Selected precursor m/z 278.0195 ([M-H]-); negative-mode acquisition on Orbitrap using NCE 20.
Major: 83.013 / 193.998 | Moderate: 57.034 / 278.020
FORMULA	C11H9ClF3NO2
CLASS	Benzenoids > Benzene and substituted derivatives > Trifluoromethylbenzenes
SMILES	CC(=O)CC(=O)Nc1ccc(Cl)c(C(F)(F)F)c1
NAME	Fasentin
